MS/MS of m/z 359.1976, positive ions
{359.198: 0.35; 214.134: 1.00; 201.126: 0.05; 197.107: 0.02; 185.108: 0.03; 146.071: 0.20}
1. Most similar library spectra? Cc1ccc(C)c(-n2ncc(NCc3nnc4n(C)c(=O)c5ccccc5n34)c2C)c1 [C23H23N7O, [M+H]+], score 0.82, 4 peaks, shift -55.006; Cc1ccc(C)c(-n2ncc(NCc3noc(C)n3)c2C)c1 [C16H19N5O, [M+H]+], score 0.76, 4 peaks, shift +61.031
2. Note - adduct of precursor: [M+H]+
3. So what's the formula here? C21H22N6
4. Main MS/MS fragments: 214.134 C13H16N3+, 201.126 C12H15N3+, 185.108 C12H13N2+, 146.071 C8H8N3+
5. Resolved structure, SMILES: CCc1c(NCc2ncnn2-c2ccccc2)cnn1-c1ccccc1C
6. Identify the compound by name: 5-ethyl-1-(2-methylphenyl)-N-[(1-phenyl-1H-1,2,4-triazol-5-yl)methyl]-1H-pyrazol-4-amine
7. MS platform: Orbitrap ID-X
8. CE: 20% (normalized)
